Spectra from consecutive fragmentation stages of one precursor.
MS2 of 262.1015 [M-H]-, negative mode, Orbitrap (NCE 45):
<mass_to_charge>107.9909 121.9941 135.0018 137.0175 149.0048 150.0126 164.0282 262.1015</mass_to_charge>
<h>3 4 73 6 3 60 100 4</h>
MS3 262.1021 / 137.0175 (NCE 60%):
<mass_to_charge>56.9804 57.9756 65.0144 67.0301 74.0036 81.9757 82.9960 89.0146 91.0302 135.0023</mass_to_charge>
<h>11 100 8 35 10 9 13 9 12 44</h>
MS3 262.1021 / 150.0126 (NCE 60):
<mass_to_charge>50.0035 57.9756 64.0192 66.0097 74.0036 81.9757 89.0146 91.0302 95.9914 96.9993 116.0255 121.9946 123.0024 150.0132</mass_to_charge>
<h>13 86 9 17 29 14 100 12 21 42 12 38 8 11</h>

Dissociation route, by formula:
C13H16N3OS-, minus C7H11NO gives C6H5N2S-
C13H16N3OS-, minus C7H12O gives C6H4N3S-
FORMULA: C13H17N3OS
SMILES: OC1(CNc2ncnc3sccc23)CCCCC1
